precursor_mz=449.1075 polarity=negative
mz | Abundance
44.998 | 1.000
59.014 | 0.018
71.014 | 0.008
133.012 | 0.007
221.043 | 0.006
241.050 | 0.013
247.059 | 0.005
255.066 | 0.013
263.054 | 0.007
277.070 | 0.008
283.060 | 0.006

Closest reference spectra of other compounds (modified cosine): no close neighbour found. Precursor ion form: [M+HCOO]-. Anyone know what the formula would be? C21H21FO5S. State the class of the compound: Organooxygen compounds / Carbohydrates and carbohydrate conjugates. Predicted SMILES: OCC1OC(c2ccc(F)c(Cc3cc4ccccc4s3)c2)C(O)C(O)C1O. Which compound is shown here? Ipragliflozin. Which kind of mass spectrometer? Orbitrap ID-X. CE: NCE 60.
